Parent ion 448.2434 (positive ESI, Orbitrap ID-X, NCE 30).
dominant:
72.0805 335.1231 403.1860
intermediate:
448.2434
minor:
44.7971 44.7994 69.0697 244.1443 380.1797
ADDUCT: [M+H]+
FORMULA: C22H28F3N7
NEUTRAL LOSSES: C2H7N (dimethylamine or ethylamine) to 403.1860
SMILES: CC(C1CC1)n1cnc2c(NCc3cccc(C(F)(F)F)c3)nc(NCCN(C)C)nc21
